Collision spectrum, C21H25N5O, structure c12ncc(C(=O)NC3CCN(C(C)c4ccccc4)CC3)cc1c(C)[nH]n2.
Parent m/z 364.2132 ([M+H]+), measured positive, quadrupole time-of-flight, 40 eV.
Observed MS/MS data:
- <5%: 243.125, 177.078, 132.056, 79.055, 77.039
- 5-30%: 260.152, 103.055, 84.081
- >30%: 160.051, 105.070
